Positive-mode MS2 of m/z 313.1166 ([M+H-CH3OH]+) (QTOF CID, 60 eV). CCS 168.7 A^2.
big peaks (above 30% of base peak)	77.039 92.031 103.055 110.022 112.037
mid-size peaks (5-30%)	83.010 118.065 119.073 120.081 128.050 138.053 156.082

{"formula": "C16H19F3N2O3", "smiles": "COC(C)c1cccc(NC(=O)C2CC(=O)N(CC(F)(F)F)C2)c1"}
